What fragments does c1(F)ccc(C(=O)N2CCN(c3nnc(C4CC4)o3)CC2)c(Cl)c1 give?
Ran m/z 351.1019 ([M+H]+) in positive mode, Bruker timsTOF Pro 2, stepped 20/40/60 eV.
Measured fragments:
peak_list = [
    (156.987, 100, "C7H3ClFO+"),
    (351.102, 69, "C16H17ClFN4O2+"),
    (128.991, 22, "C6H3ClF+"),
    (283.077, 5, "C12H13ClFN4O+"),
    (108.985, 4),
    (192.114, 2)
]
